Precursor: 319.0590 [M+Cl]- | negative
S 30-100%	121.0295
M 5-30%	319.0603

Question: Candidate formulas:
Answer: C13H16O7 (0.0 ppm), C9H12F4N4O2 (-0.1 ppm), C7H17FN6OS2 (+2.4 ppm); 19 CHNOPSFCl formulas within 5 ppm
Question: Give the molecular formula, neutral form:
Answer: C13H16O7
Question: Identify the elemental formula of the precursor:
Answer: C13H16ClO7-
Question: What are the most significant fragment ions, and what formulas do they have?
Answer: 121.0295 C7H5O2-
Question: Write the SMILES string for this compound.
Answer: O=Cc1ccc(OC2OC(CO)C(O)C(O)C2O)cc1
Question: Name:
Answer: Helicide
Question: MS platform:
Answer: Orbitrap ID-X
Question: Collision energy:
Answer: NCE 20%
